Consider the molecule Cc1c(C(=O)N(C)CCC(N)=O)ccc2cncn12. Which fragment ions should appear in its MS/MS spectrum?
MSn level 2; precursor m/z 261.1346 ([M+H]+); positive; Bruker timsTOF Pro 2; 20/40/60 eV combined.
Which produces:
m/z=77.040, I=9 | m/z=103.088, I=3 | m/z=104.051, I=23 | m/z=131.061, I=37 | m/z=132.045, I=3 | m/z=149.072, I=7 | m/z=159.056, I=48 | m/z=261.135, I=100
